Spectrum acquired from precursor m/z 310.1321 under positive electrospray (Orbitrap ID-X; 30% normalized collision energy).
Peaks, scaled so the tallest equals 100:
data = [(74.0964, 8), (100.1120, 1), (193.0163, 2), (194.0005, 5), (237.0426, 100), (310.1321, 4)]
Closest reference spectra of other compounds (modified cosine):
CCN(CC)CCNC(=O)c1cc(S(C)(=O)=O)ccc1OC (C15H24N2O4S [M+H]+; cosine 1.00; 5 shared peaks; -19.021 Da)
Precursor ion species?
[M+H]+
Monoisotopic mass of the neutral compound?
309.1244
Formulas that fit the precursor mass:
C12H23NO6S (+0.7 ppm), C8H20ClN9S (-0.9 ppm), C15H20ClN3O2 (+1.4 ppm), C10H21Cl2N7 (+4.1 ppm); 16 CHNOPSFCl formulas within 5 ppm
Neutral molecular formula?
C15H20ClN3O2
Proposed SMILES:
CCN(CC)CCNC(=O)c1cc(C#N)c(Cl)cc1OC
